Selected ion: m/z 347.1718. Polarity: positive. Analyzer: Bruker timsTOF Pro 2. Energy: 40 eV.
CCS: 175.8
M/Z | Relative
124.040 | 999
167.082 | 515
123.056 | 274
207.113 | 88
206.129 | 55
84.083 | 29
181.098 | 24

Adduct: [M+H]+
Formula: C17H22N4O4
Fragments: 207.113 C11H15N2O2+; 206.129 C11H16N3O+; 167.082 C8H11N2O2+; 124.040 C6H6NO2+; 123.056 C6H7N2O+
Smiles: N1(C(=O)c2ncoc2CC)CCN(C(=O)c2ncoc2CC)C(C)C1
Name: 1,4-bis(5-ethyl-1,3-oxazole-4-carbonyl)-2-methylpiperazine
